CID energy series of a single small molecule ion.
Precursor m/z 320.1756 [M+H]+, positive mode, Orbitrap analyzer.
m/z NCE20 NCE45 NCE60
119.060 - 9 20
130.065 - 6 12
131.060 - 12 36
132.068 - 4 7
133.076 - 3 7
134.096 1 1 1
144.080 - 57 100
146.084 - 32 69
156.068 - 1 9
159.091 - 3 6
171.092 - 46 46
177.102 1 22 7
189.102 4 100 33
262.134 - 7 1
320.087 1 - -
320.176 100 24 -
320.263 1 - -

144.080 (C10H10N+) becomes the base peak at high energy, while 320.176 (C20H22N3O+) holds that role at low energy.
Fragments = 189.102 C11H13N2O+, 177.102 C10H13N2O+, 171.092 C11H11N2+, 146.084 C9H10N2+, 144.080 C10H10N+, 131.060 C8H7N2+, 130.065 C9H8N+, 119.060 C7H7N2+
Formula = C20H21N3O
Smiles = Cc1[nH]c2ccccc2c1Cc1nc2ccccc2n1CC(C)O
